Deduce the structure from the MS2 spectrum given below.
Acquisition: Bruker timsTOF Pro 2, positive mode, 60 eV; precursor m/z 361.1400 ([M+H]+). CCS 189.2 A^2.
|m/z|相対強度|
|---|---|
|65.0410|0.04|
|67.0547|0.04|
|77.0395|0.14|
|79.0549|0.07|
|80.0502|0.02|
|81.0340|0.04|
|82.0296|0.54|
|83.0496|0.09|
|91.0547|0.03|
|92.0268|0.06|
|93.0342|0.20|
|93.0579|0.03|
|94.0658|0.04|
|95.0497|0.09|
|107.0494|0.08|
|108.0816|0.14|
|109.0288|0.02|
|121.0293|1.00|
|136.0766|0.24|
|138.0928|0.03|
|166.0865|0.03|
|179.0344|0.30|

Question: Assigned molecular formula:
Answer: C18H20N2O6
Question: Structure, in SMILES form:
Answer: Cc1cc(C2(NC(=O)c3ccc(OCC(=O)O)cc3)CCOCC2)on1
Question: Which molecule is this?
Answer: 2-(4-{[4-(3-methyl-1,2-oxazol-5-yl)oxan-4-yl]carbamoyl}phenoxy)acetic acid
